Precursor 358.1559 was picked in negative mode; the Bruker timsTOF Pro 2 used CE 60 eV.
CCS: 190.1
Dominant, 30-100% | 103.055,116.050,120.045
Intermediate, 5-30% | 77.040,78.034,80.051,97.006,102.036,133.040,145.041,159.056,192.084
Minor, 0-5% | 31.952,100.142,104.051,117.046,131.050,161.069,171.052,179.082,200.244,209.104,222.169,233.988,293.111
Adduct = [M-H]-
Formula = C22H21N3O2
Smiles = O=C(NC(Cc1ccccc1)C(=O)NCc1ccccn1)c1ccccc1
